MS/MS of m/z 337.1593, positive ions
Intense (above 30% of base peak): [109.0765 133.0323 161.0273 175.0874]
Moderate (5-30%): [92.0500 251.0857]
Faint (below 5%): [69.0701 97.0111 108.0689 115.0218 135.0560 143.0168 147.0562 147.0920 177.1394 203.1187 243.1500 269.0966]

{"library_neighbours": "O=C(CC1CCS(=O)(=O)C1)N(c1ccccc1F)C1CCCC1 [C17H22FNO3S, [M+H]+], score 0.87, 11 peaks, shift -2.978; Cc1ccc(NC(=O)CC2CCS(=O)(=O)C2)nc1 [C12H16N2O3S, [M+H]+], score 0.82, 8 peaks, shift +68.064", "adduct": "[M+H]+", "candidate_formulas": "C17H24N2O3S (+3.7 ppm), C15H26F2N2S2 (+4.4 ppm), C18H25O4P (+8.9 ppm); 47 CHNOPSFCl formulas within 10 ppm", "formula": "C17H24N2O3S", "precursor_ion": "C17H25N2O3S+", "fragments": "161.0273 C6H9O3S+; 133.0323 C5H9O2S+; 109.0765 C6H9N2+", "smiles": "O=C(CC1CCS(=O)(=O)C1)Nc1cccc(NC2CCCC2)c1", "instrument": "Bruker timsTOF Pro 2", "collision_energy": "40 eV"}
